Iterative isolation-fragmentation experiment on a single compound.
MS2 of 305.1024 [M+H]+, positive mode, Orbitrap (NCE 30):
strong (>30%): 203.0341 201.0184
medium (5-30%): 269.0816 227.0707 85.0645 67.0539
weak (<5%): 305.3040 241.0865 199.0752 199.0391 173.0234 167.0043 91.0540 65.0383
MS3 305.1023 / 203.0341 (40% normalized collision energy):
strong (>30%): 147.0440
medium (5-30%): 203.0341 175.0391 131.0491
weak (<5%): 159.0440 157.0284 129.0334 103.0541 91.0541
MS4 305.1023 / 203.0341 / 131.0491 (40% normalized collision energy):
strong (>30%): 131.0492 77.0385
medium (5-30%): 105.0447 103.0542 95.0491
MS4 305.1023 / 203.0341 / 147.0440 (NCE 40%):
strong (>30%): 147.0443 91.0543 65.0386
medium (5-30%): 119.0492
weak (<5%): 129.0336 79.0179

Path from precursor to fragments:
C16H17O6+, minus C5H10O2 gives C11H7O4+, minus C2O2 gives C9H7O2+
From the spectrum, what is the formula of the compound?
C16H16O6
Which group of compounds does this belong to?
Coumarins and derivatives / Furanocoumarins
Compound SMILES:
CC(C)(O)C(O)COc1c2occc2cc2ccc(=O)oc12
Identity:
Heraclenol
